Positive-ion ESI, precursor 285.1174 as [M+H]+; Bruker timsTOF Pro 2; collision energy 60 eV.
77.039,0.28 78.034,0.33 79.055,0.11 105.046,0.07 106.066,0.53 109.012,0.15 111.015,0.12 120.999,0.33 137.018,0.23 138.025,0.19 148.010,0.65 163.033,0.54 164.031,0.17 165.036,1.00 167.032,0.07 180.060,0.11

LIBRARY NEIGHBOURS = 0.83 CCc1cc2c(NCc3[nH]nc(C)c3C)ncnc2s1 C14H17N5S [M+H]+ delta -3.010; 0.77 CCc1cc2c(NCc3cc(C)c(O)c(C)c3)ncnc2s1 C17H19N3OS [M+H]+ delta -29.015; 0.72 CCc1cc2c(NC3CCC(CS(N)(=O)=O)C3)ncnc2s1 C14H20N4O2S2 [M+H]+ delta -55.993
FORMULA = C15H16N4S
FRAGMENTS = 165.036 C7H7N3S+; 163.033 C8H7N2S+; 148.010 C7H4N2S+; 106.066 C7H8N+; 78.034 C5H4N+
SMILES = CCc1cc2c(NC(C)c3cccnc3)ncnc2s1
